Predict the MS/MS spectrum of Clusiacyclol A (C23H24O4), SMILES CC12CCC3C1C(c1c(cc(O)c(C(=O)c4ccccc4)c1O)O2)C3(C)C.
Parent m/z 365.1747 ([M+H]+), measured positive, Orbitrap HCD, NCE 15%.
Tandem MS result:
81.069 / 32 "C6H9+",
257.081 / 4 "C15H13O4+",
285.113 / 100 "C17H17O4+",
365.175 / 9 "C23H25O4+"
